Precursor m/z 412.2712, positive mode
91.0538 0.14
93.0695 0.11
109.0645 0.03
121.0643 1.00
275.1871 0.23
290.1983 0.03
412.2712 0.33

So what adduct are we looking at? [M+H]+. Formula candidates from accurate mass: C14H35FN9O2P (+0.9 ppm), C23H33N5O2 (+1.2 ppm), C22H38ClN3O2 (-3.2 ppm); 20 CHNOPSFCl formulas within 5 ppm. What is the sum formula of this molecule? C23H33N5O2. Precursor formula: C23H34N5O2+. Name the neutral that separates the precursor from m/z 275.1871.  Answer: C8H11NO. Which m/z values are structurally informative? 91.0538 = benzyl/tropylium. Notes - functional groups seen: amide; methoxy; benzene ring; piperidine; pyrimidine. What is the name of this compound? N-[(2-METHOXYPHENYL)METHYL]-3-{1-[6-(PROPYLAMINO)PYRIMIDIN-4-YL]PIPERIDIN-4-YL}PROPANAMIDE. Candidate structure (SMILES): CCCNc1cc(N2CCC(CCC(=O)NCc3ccccc3OC)CC2)ncn1. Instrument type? Orbitrap ID-X. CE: NCE 45.
